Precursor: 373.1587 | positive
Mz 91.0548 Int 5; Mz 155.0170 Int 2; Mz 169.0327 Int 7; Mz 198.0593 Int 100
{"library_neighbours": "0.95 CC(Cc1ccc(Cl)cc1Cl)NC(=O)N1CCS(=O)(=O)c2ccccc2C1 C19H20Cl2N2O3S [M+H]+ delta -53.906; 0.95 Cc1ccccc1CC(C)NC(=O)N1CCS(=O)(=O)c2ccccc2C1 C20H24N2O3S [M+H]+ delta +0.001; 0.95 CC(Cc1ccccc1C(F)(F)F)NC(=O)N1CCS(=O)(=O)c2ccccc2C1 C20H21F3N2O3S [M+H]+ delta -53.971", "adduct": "[M+H]+", "candidate_formulas": "C20H24N2O3S (+1.8 ppm), C12H22F6N2O4 (+8.2 ppm), C8H21F5N8OS (+9.4 ppm); 96 CHNOPSFCl formulas within 10 ppm", "formula": "C20H24N2O3S", "precursor_ion": "C20H25N2O3S+", "fragments": "198.0593 C9H12NO2S+; 169.0327 C8H9O2S+; 91.0548 C7H7+", "diagnostic_ions": "91.0548 = benzyl/tropylium", "groups": "sulfone; urea; benzene ring", "smiles": "CC(CCc1ccccc1)NC(=O)N1CCS(=O)(=O)c2ccccc2C1", "instrument": "Bruker timsTOF Pro 2", "collision_energy": "20/40/60 eV combined", "ccs": "179.6"}
